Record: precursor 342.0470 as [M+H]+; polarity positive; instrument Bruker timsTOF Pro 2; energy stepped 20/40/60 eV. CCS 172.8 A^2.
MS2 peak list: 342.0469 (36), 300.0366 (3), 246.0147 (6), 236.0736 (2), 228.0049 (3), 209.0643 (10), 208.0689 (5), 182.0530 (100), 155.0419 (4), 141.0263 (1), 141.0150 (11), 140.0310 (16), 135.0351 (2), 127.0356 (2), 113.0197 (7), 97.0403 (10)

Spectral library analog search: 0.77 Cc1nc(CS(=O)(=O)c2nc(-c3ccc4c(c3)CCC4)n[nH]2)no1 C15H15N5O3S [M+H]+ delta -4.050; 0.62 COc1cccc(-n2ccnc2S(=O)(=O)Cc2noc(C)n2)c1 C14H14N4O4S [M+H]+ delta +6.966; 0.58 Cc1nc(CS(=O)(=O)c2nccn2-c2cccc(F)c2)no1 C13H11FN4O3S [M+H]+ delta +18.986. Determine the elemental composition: C12H9F2N5O3S. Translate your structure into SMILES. [nH]1nc(-c2cc(F)cc(F)c2)nc1S(=O)(=O)Cc1noc(C)n1.
